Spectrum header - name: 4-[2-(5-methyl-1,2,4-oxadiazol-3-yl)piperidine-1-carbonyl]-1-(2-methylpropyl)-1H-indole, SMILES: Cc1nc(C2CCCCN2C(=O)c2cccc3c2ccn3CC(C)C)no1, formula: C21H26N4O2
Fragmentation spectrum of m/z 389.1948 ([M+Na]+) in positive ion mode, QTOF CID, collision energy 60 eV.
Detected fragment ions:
116.050:33[C8H6N+] 128.050:2[C9H6N+] 129.058:100[C9H7N+] 144.045:9[C9H6NO+] 145.060:5 172.112:80[C12H14N+] 190.123:5 200.107:60[C13H14NO+]
Collision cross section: 204.1
